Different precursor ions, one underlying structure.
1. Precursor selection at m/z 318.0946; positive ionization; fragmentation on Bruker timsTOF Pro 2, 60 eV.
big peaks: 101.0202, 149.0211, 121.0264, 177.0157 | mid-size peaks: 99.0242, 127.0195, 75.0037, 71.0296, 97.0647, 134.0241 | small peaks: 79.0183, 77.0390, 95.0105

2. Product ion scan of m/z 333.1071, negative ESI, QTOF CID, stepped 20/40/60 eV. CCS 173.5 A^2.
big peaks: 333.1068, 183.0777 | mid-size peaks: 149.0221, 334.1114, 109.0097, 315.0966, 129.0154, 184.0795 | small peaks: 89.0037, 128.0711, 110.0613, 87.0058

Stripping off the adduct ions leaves 334.1139 from 318.0946 as [M+H-NH3]+, 334.1144 from 333.1071 as [M-H]-.
FORMULA: C14H17F3N2O4
FRAGMENTS: from the [M-H]- precursor, 315.0966 C14H14F3N2O3-; 183.0777 C8H11N2O3-; 149.0221 C6H4F3O-; 129.0154 C6H3F2O-; 109.0097 C6H2FO-
SMILES: C1COCCC1(CNC(=O)c1cc(C)oc1C(F)(F)F)C(N)=O
